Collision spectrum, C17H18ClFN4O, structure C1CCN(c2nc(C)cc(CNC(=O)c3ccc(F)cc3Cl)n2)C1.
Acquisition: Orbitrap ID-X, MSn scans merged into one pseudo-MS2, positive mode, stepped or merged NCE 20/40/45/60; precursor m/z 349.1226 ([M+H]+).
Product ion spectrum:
- 156.9850 (int. 1000) = C7H3ClFO+
- 349.1222 (int. 790) = C17H19ClFN4O+
- 156.9961 (int. 501)
- 108.9839 (int. 458) = C6H2Cl+
- 176.1182 (int. 406) = C10H14N3+
- 192.1368 (int. 280) = C10H16N4+
- 74.0150 (int. 188)
- 128.9901 (int. 95) = C6H3ClF+
